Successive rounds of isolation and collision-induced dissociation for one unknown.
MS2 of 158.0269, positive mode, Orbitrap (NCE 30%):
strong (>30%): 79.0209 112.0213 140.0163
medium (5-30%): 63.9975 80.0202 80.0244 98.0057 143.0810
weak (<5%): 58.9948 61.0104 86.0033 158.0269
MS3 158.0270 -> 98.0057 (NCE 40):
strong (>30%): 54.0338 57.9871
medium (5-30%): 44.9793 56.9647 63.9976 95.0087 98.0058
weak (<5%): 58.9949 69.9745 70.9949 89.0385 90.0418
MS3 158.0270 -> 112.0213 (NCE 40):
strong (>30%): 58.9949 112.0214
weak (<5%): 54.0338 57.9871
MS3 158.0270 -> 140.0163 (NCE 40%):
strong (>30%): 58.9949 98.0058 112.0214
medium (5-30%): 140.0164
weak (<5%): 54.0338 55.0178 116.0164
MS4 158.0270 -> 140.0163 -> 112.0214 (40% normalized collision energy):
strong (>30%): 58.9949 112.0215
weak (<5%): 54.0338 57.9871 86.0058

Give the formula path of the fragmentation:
C6H8NO2S+ -(C2H4O2)-> C4H4NS+
C6H8NO2S+ -(CH2O2)-> C5H6NS+
C6H8NO2S+ -(H2O)-> C6H6NOS+ -(CO)-> C5H6NS+
Adduct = [M+H]+
Formula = C6H7NO2S
Name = 3-(2-Thiazolyl)propionic acid
Smiles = O=C(O)CCc1nccs1
